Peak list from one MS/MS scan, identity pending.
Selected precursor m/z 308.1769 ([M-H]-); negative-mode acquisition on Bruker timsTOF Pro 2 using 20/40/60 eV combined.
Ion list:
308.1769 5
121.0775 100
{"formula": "C19H23N3O", "smiles": "Cc1ccc(NC(=O)NCC2(C)Cc3ccccc3C2)c(C)n1"}
